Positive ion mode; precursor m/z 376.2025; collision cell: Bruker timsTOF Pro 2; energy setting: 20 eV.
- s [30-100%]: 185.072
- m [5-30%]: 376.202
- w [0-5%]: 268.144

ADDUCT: [M+H]+
NEUTRAL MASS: 375.1947
FORMULA: C23H25N3O2
RDBE: 13
SMILES: Cc1ccc(OC2CCN(C(=O)c3ccc(-n4ccc(C)n4)cc3)CC2)cc1
